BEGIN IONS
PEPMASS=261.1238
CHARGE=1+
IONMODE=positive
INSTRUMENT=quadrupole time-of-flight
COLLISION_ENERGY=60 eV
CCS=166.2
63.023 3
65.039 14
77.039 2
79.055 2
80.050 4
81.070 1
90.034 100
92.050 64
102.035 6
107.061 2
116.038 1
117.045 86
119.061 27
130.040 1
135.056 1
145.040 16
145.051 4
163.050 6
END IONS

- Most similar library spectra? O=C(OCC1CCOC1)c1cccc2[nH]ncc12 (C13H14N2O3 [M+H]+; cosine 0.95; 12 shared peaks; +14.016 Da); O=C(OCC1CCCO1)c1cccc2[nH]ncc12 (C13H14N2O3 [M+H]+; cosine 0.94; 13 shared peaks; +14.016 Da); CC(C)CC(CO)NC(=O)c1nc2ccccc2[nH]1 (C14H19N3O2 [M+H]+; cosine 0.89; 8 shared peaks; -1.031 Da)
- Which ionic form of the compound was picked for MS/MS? [M+H]+
- Monoisotopic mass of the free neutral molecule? 260.1161
- Formulas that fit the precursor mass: C6H18ClFN6O2 (+0.6 ppm), C7H16N8OS (-1.0 ppm), C14H16N2O3 (+1.7 ppm), C11H17FN2O4 (-2.7 ppm), C9H16F4N2O2 (+6.7 ppm); 18 CHNOPSFCl formulas within 10 ppm
- Formula: C14H16N2O3
- Elucidated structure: C1COCC(COC(=O)c2cccc3[nH]ncc23)C1
- State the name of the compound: (oxan-3-yl)methyl 1H-indazole-4-carboxylate
